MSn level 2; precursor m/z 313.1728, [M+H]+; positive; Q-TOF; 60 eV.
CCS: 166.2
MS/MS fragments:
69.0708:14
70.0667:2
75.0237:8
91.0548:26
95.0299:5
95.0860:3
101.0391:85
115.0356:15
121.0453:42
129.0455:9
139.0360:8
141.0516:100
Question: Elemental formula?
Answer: C16H22F2N2O2
Question: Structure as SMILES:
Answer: CC1CC(NC(=O)NCCc2ccc(F)c(F)c2)CC(C)O1
Question: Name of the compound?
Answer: 1-[2-(3,4-difluorophenyl)ethyl]-3-(2,6-dimethyloxan-4-yl)urea
